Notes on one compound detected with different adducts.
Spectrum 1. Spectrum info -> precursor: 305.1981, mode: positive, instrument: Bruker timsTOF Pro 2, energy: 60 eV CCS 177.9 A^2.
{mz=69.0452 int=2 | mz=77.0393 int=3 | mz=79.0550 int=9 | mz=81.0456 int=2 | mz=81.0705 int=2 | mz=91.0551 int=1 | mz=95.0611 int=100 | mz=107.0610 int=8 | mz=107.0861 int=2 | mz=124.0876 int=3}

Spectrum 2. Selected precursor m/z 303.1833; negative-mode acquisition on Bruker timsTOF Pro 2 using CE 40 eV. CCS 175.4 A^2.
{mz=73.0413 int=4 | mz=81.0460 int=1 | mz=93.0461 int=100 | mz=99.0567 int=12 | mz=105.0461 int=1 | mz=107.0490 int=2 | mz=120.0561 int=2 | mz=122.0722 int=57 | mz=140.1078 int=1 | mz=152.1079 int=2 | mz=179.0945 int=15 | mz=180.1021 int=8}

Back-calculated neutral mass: 304.1908 from 305.1981 as [M+H]+; 304.1906 from 303.1833 as [M-H]-.
What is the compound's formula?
C16H24N4O2
Write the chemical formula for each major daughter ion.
from the [M-H]- precursor, 180.1021 C10H14NO2-, 179.0945 C8H11N4O-, 122.0722 C6H8N3-, 99.0567 C4H7N2O-, 93.0461 C5H5N2-
Which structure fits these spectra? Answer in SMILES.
O=C(CCC1CCCC1)NCC(=O)N1CC(c2ncc[nH]2)C1
